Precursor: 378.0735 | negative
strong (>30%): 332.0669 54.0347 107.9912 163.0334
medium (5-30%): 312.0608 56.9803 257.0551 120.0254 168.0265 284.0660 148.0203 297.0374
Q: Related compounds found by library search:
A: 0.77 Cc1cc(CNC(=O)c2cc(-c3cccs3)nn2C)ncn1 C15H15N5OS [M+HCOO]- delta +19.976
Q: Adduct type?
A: [M+HCOO]-
Q: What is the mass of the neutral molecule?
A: 333.0747
Q: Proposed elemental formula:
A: C16H13F2N3OS
Q: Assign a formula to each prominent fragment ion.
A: 332.0669 C16H12F2N3OS-; 312.0608 C16H11FN3OS-; 163.0334 C8H7N2S-
Q: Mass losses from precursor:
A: CH2O2 (formic acid from the adduct) to 332.0669
Q: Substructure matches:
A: amide, benzene ring, thiophene, pyrazole, aryl fluoride
Q: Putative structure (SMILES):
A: Cn1nc(-c2cccs2)cc1C(=O)NCc1ccc(F)cc1F
Q: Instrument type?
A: Orbitrap ID-X, MSn scans merged into one pseudo-MS2
Q: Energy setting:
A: merged NCE 15/20/40/60
